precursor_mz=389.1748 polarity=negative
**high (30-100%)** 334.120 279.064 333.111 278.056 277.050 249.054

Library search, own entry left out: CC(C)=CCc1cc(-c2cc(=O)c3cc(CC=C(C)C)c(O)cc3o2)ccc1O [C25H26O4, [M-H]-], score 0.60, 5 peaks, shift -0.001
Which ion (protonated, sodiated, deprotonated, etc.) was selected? [M-H]-
Elemental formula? C25H26O4
For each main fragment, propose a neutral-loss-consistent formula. 334.120 C21H18O4-, 333.111 C21H17O4-, 279.064 C17H11O4-, 278.056 C17H10O4-, 277.050 C17H9O4-
Ontology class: Phenylpropanoids and polyketides > Isoflavonoids > Isoflav-2-enes
Assign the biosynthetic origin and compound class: Shikimates and Phenylpropanoids > Isoflavonoids > Isoflavones
Name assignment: Erysubin f
What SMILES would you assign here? CC(C)=CCc1cc(-c2coc3c(CC=C(C)C)c(O)ccc3c2=O)ccc1O
Occurs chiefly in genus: Erythrina
Instrument: Orbitrap ID-X
Collision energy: 60% (normalized)
